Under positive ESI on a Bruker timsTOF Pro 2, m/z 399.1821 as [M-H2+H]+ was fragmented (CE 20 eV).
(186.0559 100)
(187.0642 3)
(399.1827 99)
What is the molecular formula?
C24H24N4O2
Formula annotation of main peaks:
186.0559 C11H8NO2+
Name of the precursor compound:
4-[4-(isoquinolin-4-yl)piperazine-1-carbonyl]-2-methyl-1,2,3,4-tetrahydroisoquinolin-1-one
Write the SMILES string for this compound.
CN1CC(C(=O)N2CCN(c3cncc4ccccc34)CC2)c2ccccc2C1=O
